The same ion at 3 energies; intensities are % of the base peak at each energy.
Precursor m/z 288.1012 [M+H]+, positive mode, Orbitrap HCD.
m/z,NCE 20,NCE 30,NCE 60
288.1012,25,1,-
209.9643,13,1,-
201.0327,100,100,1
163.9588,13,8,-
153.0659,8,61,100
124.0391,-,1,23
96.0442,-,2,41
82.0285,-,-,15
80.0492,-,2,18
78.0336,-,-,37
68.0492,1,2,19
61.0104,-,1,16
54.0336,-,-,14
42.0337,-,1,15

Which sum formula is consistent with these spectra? C11H17N3O4S. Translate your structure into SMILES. CNC(=O)c1cc(S(=O)(=O)N2CC(CO)C2)cn1C.
